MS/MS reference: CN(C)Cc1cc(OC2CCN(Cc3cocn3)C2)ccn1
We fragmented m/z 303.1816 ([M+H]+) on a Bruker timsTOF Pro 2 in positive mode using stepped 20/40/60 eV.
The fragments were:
Tall, over 30% at m/z 151.0875.
Medium, 5 to 30% at m/z 303.1821 153.1030 82.0289 70.0653.
Short, up to 5% at m/z 68.0497.
CCS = 170.9
